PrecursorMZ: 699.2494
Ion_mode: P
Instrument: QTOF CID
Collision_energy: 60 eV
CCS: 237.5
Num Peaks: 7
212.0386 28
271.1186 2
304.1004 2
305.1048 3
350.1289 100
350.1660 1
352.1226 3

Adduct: [2M+H]+
Anyone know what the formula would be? C15H19N5O3S
Precursor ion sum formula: C30H39N10O6S2+
